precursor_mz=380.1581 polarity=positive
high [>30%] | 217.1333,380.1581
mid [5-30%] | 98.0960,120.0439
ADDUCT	[M+H]+
CANDIDATE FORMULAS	C19H20F3N3O2 (+0.2 ppm), C17H17N9O2 (+0.8 ppm), C14H26FN5O2S2 (-1.0 ppm), C11H27FN3O8P (-3.0 ppm); 49 CHNOPSFCl formulas within 5 ppm
FORMULA	C19H20F3N3O2
FRAGMENTS	217.1333 C13H17N2O+; 120.0439 C7H6NO+; 98.0960 C6H12N+
SMILES	O=C(Cc1cccnc1)N1CCCC(COc2ncccc2C(F)(F)F)C1
INSTRUMENT	Orbitrap ID-X
COLLISION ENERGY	20% (normalized)
